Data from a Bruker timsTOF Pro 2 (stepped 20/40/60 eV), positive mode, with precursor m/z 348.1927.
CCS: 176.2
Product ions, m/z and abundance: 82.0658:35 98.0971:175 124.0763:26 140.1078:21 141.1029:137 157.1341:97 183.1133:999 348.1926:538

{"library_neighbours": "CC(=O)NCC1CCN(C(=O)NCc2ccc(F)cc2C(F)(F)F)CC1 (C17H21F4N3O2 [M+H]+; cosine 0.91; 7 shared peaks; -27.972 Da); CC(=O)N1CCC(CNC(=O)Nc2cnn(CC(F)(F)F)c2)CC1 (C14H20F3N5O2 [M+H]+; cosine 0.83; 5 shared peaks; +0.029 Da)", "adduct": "[M+H]+", "neutral_mass": "347.1845", "formula": "C18H25N3O4", "fragments": "183.1133 C9H15N2O2+, 157.1341 C8H17N2O+, 141.1029 C7H13N2O+, 98.0971 C6H12N+, 82.0658 C5H8N+", "groups": "amide; urea; benzene ring; piperidine", "smiles": "C(C)(=O)NCC1CCN(C(=O)NCC2COc3ccccc3O2)CC1"}
